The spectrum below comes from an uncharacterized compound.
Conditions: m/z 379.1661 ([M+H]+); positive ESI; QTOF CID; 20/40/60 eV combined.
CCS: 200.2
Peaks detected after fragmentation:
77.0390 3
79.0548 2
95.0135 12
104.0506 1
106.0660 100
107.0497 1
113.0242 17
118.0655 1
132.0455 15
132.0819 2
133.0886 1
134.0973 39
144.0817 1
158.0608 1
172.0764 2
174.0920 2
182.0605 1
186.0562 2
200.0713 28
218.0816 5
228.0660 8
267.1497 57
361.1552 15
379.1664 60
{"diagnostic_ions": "77.0390 = phenyl", "formula": "C22H22N2O4", "rdbe": "13", "smiles": "O=C(Cc1ccc(NC(=O)C2(C(=O)O)CC2)cc1)N1CCCc2ccccc21"}
